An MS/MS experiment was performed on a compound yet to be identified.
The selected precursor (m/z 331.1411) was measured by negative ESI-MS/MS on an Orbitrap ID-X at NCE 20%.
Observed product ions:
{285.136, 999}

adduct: [M+HCOO]-
neutral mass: 286.1430
precursor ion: C16H19N4O4-
neutral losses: CH2O2 (formic acid from the adduct) to 285.136
formula: C15H18N4O2
groups: amide, pyridine, pyrazole
smiles: Cn1cc(C(=O)Nc2ccncc2)c(C2CCOCC2)n1
